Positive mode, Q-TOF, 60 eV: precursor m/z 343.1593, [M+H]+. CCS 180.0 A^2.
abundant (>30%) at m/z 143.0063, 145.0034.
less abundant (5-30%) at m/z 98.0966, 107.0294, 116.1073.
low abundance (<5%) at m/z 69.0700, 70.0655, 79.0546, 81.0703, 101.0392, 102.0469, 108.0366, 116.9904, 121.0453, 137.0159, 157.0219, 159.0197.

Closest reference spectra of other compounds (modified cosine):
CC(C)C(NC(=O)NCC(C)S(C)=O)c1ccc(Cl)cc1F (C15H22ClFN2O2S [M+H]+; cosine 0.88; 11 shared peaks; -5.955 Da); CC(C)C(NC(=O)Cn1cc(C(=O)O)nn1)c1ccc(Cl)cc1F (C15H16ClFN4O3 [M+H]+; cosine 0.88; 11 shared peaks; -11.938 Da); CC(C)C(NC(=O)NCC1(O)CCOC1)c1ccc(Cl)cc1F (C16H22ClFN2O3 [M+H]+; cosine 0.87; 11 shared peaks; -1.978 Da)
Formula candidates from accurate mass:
C14H25ClF2N2O3 (-0.4 ppm), C15H29ClFO3P (-1.9 ppm), C14H27FO6S (+2.3 ppm), C17H24ClFN2O2 (+2.9 ppm), C15H28F2O2S2 (+6.3 ppm); 53 CHNOPSFCl formulas within 10 ppm
Write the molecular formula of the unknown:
C17H24ClFN2O2
Functional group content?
alcohol; urea; benzene ring; piperidine; aryl fluoride; aryl chloride
Output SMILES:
CC(C)C(NC(=O)N1CCCC(CO)C1)c1ccc(Cl)cc1F
